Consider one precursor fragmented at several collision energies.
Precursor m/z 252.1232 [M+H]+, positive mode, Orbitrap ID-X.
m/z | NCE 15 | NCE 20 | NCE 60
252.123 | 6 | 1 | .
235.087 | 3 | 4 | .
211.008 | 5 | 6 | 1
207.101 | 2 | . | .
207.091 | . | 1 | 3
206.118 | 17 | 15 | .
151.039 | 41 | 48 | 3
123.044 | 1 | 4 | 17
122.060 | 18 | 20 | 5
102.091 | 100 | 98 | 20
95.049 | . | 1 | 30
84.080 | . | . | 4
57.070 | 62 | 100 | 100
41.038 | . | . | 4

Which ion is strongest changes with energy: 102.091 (C5H12NO+) at the low end, 57.070 (C4H9+) at the high end.
Which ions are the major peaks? 206.118 C12H16NO2+; 151.039 C8H7O3+; 123.044 C7H7O2+; 122.060 C7H8NO+; 102.091 C5H12NO+; 95.049 C6H7O+; 57.070 C4H9+. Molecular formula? C13H17NO4. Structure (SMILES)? CC(C)(C)C(=O)NC(C(=O)O)c1ccc(O)cc1.
